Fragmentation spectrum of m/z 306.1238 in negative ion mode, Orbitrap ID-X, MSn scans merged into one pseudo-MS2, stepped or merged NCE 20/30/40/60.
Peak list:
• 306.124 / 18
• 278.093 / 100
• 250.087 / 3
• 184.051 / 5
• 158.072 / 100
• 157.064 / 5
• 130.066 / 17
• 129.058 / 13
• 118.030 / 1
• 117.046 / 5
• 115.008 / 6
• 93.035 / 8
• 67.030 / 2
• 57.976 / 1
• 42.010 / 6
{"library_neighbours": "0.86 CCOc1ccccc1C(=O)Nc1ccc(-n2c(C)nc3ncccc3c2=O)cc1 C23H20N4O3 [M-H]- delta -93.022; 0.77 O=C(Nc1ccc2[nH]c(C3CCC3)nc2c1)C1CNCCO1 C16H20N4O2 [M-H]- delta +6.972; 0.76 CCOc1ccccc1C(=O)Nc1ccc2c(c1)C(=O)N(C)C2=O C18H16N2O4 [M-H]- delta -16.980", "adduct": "[M-H]-", "neutral_mass": "307.1321", "candidate_formulas": "C13H18ClN7 (-0.5 ppm), C10H21N5O4S (-1.1 ppm), C18H17N3O2 (-3.3 ppm), C12H22ClN3O4 (+3.9 ppm), C11H22N3O5P (+4.5 ppm); 16 CHNOPSFCl formulas within 5 ppm", "formula": "C18H17N3O2", "fragments": "278.093 C16H12N3O2-; 184.051 C10H6N3O-; 158.072 C9H8N3-; 157.064 C9H7N3-; 93.035 C6H5O-", "neutral_losses": "C2H4 (ethylene) to 278.093", "smiles": "CCOc1ccccc1C(=O)Nc1ccc(-c2ccn[nH]2)cc1"}
